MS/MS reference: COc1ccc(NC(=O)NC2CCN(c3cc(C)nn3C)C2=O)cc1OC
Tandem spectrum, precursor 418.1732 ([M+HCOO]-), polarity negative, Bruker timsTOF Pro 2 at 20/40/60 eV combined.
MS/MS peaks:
372.1667  100.0
219.0894  55.3
137.0480  45.5
122.0244  31.1
149.0124  17.9
164.0360  11.1
373.1649  7.5
176.0344  6.9
297.1030  5.9
163.0962  4.8
163.0986  4.3
327.1454  4.1
82.0311  3.3
342.1228  3.3
152.0700  3.0
110.0734  2.2
